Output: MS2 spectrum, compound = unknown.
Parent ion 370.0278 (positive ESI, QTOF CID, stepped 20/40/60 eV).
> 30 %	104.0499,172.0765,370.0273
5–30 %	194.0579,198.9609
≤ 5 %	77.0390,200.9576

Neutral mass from [M+Na]+: 370.0278 - 22.9892 = 347.0386 Da.
Of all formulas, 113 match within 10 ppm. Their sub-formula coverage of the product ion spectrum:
C12H11F2N3O5S -0.5 ppm, 100%
C17H14ClNO3S +0.8 ppm, 100%
C10H13F3NO7P +1.2 ppm, 100%
C16H14NO4PS +1.3 ppm, 100%
C11H9F3N5O3P -2.7 ppm, 100%
Candidates C17H14ClNO3S and C12H11F2N3O5S explain the spectrum equally; C17H14ClNO3S is correct (+0.8 ppm, RDBE 11).
Assigned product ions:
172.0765 C11H10NO+, loss of C6H4ClNaO2S
77.0390 C6H5+, loss of C11H9ClNNaO3S; phenyl
For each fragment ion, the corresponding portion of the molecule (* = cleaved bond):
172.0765 *Cc1nc(-c2ccccc2)oc1C
77.0390 *c1ccccc1
Pretty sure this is Cc1oc(-c2ccccc2)nc1CS(=O)(=O)c1cccc(Cl)c1 - formula checks out as C17H14ClNO3S.
